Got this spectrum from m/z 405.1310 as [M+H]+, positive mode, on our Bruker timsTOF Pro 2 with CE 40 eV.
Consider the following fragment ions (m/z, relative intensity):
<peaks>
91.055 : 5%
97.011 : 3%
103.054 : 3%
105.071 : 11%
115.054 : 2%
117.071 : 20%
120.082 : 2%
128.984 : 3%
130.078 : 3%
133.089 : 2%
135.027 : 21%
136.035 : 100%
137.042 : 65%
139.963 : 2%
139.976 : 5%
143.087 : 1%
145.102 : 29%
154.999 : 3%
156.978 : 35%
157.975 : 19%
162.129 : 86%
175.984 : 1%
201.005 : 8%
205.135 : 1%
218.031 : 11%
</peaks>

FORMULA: C20H24N2O3S2
SMILES: Cc1ccccc1C1(CNC(=O)NC2CC(C)S(=O)(=O)c3sccc32)CC1
